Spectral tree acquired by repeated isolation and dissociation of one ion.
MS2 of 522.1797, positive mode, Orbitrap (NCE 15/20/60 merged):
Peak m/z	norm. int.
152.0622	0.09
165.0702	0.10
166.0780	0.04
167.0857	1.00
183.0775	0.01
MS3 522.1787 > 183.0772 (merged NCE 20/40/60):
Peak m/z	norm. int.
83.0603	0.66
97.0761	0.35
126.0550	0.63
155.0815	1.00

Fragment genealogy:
C28H29ClN3O5+ -(C20H18ClNO2)-> C8H11N2O3+
adduct	[M+H]+
formula	C28H28ClN3O5
smiles	O=C(COCC(=O)N1CCN(C(c2ccccc2)c2ccccc2)CC1)Nc1ccc(Cl)cc1C(=O)O
